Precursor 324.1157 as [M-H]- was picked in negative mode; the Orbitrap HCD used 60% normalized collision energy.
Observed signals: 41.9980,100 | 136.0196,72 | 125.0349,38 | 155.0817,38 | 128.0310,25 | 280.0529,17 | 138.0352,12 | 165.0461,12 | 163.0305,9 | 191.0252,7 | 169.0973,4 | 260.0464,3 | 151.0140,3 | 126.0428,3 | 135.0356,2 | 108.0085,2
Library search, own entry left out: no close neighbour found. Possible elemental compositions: C15H17F2N3O3 (-2.5 ppm), C10H20FN5O4S (+3.0 ppm), C17H21ClFNO2 (-4.6 ppm); 25 CHNOPSFCl formulas within 5 ppm. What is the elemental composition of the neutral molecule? C15H17F2N3O3. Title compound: 2-(4,4-diethyl-2,5-dioxoimidazolidin-1-yl)-N-(2,4-difluorophenyl)acetamide. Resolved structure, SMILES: CCC1(CC)NC(=O)N(CC(=O)Nc2ccc(F)cc2F)C1=O.
